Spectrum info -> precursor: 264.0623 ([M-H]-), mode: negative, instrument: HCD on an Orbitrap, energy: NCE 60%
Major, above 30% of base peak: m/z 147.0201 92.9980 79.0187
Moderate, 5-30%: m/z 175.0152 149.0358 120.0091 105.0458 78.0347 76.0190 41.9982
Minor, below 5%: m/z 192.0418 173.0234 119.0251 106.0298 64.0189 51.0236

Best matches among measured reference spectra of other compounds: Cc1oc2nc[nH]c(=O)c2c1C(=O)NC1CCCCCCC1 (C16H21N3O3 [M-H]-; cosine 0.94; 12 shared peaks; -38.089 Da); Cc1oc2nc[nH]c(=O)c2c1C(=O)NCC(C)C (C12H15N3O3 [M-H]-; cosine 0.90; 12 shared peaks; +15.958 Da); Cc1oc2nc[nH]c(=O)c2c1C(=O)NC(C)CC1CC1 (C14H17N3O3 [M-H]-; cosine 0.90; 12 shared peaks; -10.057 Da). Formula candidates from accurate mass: C11H11N3O5 (-1.1 ppm), C8H15ClF3NO3 (+1.2 ppm), C11H17ClFNOS (-2.9 ppm), C6H14F3N3O3S (-4.6 ppm); 13 CHNOPSFCl formulas within 5 ppm. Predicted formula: C11H11N3O5. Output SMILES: O=c1[nH]cnc2oc(C)c(C(=O)NC(C)C(=O)O)c12.
